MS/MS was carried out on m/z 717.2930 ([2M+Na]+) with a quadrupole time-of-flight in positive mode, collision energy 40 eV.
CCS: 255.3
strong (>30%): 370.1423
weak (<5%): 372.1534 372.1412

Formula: C22H21NO3
Fragments: 370.1423 C22H21NNaO3+
